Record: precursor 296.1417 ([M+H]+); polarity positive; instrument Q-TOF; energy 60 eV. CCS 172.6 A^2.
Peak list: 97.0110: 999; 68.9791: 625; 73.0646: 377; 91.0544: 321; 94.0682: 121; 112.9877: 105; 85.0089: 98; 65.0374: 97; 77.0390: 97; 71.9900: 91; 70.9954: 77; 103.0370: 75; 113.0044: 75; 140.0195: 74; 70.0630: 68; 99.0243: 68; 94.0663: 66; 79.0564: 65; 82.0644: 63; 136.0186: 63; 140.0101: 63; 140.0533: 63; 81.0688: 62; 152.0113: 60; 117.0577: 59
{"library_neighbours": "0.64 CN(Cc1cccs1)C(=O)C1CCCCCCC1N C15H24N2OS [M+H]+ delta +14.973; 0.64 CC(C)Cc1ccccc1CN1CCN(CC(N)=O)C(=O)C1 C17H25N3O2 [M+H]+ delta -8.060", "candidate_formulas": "C16H22ClNO2 (+1.8 ppm), C14H21N3O2S (-3.5 ppm), C14H18FN3O3 (+4.1 ppm), C11H22FN3O3S (-7.3 ppm), C19H18FNO (-9.6 ppm); 24 CHNOPSFCl formulas within 10 ppm", "formula": "C14H21N3O2S", "fragments": "94.0663 C6H8N+; 82.0644 C5H8N+; 81.0688 C6H9+; 73.0646 C4H9O+; 65.0374 C5H5+", "rdbe": "6", "smiles": "CCC1CN(C(=O)c2snnc2C2CC2)CC(CC)O1"}
